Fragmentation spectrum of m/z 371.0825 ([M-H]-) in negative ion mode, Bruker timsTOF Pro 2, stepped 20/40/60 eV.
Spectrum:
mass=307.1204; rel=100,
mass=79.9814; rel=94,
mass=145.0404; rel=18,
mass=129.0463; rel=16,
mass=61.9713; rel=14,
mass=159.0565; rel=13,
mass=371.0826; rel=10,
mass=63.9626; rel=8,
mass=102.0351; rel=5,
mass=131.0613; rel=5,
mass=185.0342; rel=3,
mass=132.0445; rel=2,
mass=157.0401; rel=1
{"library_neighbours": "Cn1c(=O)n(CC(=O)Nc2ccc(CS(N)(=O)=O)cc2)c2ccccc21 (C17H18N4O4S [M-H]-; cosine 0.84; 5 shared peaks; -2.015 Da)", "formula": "C17H16N4O4S", "groups": "amide, sulfonamide, benzene ring", "smiles": "c1nn(CC(=O)Nc2ccc(CS(N)(=O)=O)cc2)c2ccccc2c1=O"}
